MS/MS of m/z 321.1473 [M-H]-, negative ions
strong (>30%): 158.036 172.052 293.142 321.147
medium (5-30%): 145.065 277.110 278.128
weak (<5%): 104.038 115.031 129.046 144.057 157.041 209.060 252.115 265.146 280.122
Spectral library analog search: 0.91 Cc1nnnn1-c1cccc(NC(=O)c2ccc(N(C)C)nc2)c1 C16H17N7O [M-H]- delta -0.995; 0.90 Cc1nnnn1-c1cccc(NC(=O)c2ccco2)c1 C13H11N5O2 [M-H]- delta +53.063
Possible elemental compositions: C17H18N6O (+1.1 ppm), C16H22F4O2 (-3.2 ppm), C22H20F2 (+3.9 ppm), C12H24FN4O3P (-7.5 ppm); 38 CHNOPSFCl formulas within 10 ppm
MolecularFormula: C17H18N6O
Proposed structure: n1c(C(=O)Nc2cccc(-n3nnnc3C)c2)cccc1C(C)C
MS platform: Bruker timsTOF Pro 2
Energy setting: 20/40/60 eV combined
Collision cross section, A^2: 185.7
